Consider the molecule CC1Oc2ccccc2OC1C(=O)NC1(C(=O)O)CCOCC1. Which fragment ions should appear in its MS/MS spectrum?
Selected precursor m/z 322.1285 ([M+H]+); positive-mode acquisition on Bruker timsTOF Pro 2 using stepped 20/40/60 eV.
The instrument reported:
Peak;M/Z;rel. int.
1;100.076;61
2;109.029;221
3;121.065;64
4;149.061;999
5;246.112;50
6;258.113;327
7;276.124;714
8;322.129;75
CCS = 165.2
